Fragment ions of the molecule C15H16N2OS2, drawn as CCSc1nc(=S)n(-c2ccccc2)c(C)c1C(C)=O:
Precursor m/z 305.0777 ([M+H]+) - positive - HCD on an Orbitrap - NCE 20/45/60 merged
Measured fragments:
m/z	43.0177	66.0335	82.9947	100.0212	104.9825	107.9899	108.0441	118.0648	136.0213	142.0649	144.0804	165.9778	170.0092	176.0527	184.0755	200.0526	212.0197	259.0357	277.0466	305.0776
Rel. Int.	7	4	3	7	2	3	3	11	3	3	2	3	3	13	2	8	4	9	8	100
